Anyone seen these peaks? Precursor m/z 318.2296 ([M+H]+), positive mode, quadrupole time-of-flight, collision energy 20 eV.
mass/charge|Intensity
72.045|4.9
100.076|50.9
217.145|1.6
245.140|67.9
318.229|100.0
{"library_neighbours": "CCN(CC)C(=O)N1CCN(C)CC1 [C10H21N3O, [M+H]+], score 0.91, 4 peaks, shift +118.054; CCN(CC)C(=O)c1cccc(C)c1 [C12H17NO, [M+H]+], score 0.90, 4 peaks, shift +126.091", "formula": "C17H27N5O", "precursor_ion": "C17H28N5O+", "fragments": "245.140 C13H17N4O+; 100.076 C5H10NO+; 72.045 C3H6NO+", "groups": "urea, piperazine, pyrimidine", "smiles": "CCN(CC)C(=O)N1CCN(c2ncc3c(n2)CCCC3)CC1"}
